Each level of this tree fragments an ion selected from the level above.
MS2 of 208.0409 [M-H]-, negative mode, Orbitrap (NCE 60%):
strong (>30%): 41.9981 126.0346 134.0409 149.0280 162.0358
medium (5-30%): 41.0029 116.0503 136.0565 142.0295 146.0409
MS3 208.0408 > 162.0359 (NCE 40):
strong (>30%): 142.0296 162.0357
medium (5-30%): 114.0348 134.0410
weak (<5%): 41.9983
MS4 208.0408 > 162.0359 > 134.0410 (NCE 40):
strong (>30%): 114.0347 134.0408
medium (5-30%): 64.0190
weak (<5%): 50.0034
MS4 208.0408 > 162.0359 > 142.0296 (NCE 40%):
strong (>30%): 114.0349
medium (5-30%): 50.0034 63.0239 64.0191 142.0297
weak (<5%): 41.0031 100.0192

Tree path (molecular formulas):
C10H7FNO3- -(CH2O2)-> C9H5FNO- -(CO)-> C8H5FN-
C10H7FNO3- -(CH2O2)-> C9H5FNO- -(FH)-> C9H4NO-
Elemental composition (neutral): C10H8FNO3. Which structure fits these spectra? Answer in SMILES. O=C1CC(C(=O)O)c2ccc(F)cc2N1.
